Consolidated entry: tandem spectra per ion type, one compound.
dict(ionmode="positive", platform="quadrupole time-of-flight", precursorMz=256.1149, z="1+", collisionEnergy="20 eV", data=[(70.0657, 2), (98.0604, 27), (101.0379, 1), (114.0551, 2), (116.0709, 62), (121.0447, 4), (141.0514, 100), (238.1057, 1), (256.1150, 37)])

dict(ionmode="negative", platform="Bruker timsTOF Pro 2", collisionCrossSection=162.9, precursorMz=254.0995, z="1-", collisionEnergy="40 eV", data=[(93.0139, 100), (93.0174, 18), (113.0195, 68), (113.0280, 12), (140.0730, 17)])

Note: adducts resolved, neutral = 255.1076 from 256.1149 as [M+H]+, 255.1068 from 254.0995 as [M-H]-.
Formula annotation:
C13H15F2NO2
Fragment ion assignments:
from the [M-H]- precursor, 140.0730 C7H10NO2-, 113.0195 C6H3F2-, 93.0139 C6H2F-
What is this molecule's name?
1-[1-(2,5-difluorophenyl)ethyl]pyrrolidine-3-carboxylic acid
Candidate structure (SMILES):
CC(c1cc(F)ccc1F)N1CCC(C(=O)O)C1
